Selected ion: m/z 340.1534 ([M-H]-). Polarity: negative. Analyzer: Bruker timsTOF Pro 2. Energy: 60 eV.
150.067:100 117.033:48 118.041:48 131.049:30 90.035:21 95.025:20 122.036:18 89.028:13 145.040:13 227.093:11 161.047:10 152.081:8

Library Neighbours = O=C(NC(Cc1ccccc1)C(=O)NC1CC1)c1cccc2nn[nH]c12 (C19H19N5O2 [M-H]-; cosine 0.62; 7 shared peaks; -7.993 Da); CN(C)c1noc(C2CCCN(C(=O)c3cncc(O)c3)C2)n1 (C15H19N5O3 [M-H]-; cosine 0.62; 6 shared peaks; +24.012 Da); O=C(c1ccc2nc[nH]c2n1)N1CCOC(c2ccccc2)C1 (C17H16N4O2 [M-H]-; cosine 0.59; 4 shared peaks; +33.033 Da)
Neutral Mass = 341.1600
Formula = C16H19N7O2
Smiles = CN(C)c1noc(C2CCN(C(=O)c3cccc4nn[nH]c34)CC2)n1
